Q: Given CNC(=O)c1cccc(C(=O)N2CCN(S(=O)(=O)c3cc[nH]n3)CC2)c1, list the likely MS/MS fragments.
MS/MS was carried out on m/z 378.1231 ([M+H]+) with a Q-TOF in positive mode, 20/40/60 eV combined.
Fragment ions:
75.023   0.04 (C6H3+), 84.068   0.02 (C4H8N2+), 103.018   0.07 (C7H3O+), 106.065   0.34 (C7H8N+), 133.029   0.06 (C8H5O2+), 134.060   0.19 (C8H8NO+), 162.056   1.00 (C9H8NO2+), 347.081   0.13 (C15H15N4O4S+), 378.124   0.28 (C16H20N5O4S+)
